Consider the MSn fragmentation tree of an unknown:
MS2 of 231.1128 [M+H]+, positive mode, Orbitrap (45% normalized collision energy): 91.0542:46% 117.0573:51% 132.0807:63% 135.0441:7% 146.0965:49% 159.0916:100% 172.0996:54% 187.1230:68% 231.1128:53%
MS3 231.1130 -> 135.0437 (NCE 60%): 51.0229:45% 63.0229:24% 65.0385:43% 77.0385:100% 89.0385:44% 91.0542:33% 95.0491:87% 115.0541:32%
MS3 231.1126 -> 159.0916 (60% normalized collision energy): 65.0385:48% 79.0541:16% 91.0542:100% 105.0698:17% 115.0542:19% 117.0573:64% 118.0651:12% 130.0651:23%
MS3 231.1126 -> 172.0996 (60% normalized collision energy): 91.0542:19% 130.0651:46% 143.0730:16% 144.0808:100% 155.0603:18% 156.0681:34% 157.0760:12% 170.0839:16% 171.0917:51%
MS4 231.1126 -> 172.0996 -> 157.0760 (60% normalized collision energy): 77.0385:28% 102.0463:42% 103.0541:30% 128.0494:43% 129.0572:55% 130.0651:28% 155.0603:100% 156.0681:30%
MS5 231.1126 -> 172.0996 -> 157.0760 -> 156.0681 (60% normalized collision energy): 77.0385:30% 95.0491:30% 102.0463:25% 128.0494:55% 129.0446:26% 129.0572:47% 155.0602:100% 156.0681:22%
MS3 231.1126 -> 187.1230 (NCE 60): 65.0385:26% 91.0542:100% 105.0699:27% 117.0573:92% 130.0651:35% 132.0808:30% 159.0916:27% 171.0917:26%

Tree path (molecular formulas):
C13H15N2O2+ -(C3H4O2)-> C10H11N2+
C13H15N2O2+ -(C2H3O2)-> C11H12N2+ -(CH3)-> C10H9N2+ -(H)-> C10H8N2+
C13H15N2O2+ -(CO2)-> C12H15N2+
Formula	C13H14N2O2
Smiles	CCc1c(C(=O)O)cnn1-c1cccc(C)c1
